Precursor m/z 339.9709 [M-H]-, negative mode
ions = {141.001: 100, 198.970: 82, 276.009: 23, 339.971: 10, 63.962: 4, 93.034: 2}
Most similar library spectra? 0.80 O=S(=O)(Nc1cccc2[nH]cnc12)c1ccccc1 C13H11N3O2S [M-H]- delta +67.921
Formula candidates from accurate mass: C9H7ClF2N3O5P (+0.5 ppm), C7H9ClF4N3O2PS (+1.2 ppm), C11H11Cl2FNO4P (-1.5 ppm), C14H10Cl2NO3P (+1.9 ppm), C13H9Cl2N3O2S (-3.2 ppm); 46 CHNOPSFCl formulas within 5 ppm
So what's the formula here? C13H9Cl2N3O2S
MS2 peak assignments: 198.970 C7H3Cl2N3-, 141.001 C6H5O2S-, 63.962 O2S-
Neutral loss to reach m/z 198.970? C6H5O2S
Structure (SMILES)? O=S(=O)(Nc1nc2cc(Cl)c(Cl)cc2[nH]1)c1ccccc1
Which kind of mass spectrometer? Orbitrap ID-X
CE: 45% (normalized)
